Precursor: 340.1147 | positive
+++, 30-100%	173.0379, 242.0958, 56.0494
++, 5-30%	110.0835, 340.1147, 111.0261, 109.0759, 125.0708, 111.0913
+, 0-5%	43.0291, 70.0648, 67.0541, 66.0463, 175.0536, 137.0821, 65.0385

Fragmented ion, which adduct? [M+H]+
Elemental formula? C15H21N3O2S2
Product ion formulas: 242.0958 C10H16N3O2S+, 173.0379 C6H9N2O2S+, 56.0494 C3H6N+
SMILES: Cc1nn(C)c(C)c1S(=O)(=O)N(CCc1cccs1)C1CC1
Instrument: Orbitrap ID-X, MSn scans merged into one pseudo-MS2
Collision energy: merged NCE 15/20/40/60
